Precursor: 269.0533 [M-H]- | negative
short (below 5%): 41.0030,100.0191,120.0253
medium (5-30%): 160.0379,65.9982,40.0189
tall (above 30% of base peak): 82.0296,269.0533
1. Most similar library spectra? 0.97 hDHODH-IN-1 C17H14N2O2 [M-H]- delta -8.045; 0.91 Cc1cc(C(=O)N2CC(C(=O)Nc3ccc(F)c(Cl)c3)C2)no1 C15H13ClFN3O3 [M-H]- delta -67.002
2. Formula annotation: C12H9F3N2O2
3. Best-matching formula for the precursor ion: C12H8F3N2O2-
4. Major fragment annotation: 160.0379 C7H5F3N-, 82.0296 C4H4NO-, 65.9982 C3NO-, 40.0189 C2H2N-
5. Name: leflunomide
6. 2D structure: Cc1oncc1C(=O)Nc1ccc(C(F)(F)F)cc1
7. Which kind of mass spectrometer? Orbitrap ID-X
8. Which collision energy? merged NCE 20/30/60
